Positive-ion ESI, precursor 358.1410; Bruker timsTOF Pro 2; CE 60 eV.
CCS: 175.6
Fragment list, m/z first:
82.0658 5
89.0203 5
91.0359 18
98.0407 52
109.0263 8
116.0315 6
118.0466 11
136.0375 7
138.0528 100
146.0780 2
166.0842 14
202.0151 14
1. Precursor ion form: [M+H]+
2. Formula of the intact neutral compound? C13H22F3N3O3S
3. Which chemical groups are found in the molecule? sulfonamide, urea, pyrrolidine, trifluoromethyl
4. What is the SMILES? CCC=CCNC(=O)N1CC(C(F)(F)F)C(S(=O)(=O)N(C)C)C1
5. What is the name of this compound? (3S,4S)-3-(dimethylsulfamoyl)-N-(pent-2-en-1-yl)-4-(trifluoromethyl)pyrrolidine-1-carboxamide
